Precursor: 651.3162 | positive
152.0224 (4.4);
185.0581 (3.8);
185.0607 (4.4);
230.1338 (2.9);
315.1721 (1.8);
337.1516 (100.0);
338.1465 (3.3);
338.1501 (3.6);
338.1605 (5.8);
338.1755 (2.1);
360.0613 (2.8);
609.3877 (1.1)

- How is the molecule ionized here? [2M+Na]+
- Which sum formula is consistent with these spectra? C18H22N2O3
- Major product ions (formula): 337.1516 C18H22N2NaO3+; 185.0607 C12H9O2+
- Enter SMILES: COc1ccc(C(=O)NCC2(N)CCOCC2)c2ccccc12
- Which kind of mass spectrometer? Bruker timsTOF Pro 2
- Energy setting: 60 eV
- Collision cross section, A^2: 259.0
